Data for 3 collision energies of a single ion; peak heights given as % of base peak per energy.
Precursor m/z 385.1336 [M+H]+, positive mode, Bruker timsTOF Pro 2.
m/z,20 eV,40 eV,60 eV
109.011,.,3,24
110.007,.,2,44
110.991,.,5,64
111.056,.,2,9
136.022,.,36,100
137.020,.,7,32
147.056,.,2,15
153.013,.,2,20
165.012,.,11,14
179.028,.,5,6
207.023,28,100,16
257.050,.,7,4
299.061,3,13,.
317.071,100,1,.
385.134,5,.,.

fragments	317.071 C14H13N4O3S+; 299.061 C14H11N4O2S+; 165.012 C7H5N2OS+; 153.013 C6H5N2OS+; 147.056 C8H7N2O+
formula	C19H20N4O3S
smiles	O=C(CCc1nnc(-c2ccsc2)o1)Nc1ccc(OC2CCCC2)nc1
name	N-[6-(cyclopentyloxy)pyridin-3-yl]-3-[5-(thiophen-3-yl)-1,3,4-oxadiazol-2-yl]propanamide
